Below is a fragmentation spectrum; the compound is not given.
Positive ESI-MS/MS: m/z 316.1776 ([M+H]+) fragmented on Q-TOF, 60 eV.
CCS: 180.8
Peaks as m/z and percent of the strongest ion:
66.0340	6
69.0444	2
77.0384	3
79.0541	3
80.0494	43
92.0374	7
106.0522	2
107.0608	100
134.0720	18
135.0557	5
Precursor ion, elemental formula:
C16H22N5O2+
Identify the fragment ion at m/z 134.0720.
C7H8N3+
Predicted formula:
C16H21N5O2
How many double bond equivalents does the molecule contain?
9
Can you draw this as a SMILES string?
CNc1ccc(C(=O)NC2CC(Cn3ccnc3)CC2O)nc1
Known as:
rac-N-[(1R,2R)-2-hydroxy-4-[(1H-imidazol-1-yl)methyl]cyclopentyl]-5-(methylamino)pyridine-2-carboxamide
